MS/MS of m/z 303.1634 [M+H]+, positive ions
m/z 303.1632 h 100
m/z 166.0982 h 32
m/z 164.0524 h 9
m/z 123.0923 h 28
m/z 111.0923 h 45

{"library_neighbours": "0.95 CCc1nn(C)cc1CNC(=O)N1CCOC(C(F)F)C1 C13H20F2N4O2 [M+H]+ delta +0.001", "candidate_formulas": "C13H20F2N4O2 (+2.3 ppm), C8H21ClF2N8 (+5.1 ppm), C8H23FN6O3S (+8.2 ppm); 21 CHNOPSFCl formulas within 10 ppm", "formula": "C13H20F2N4O2", "precursor_ion": "C13H21F2N4O2+", "fragments": "164.0524 C6H8F2NO2+; 111.0923 C6H11N2+", "groups": "urea, pyrrolidine, pyrazole", "smiles": "CCc1nn(C)cc1CNC(=O)N1CCC(OC(F)F)C1", "instrument": "Bruker timsTOF Pro 2", "collision_energy": "20 eV", "ccs": "171.1"}
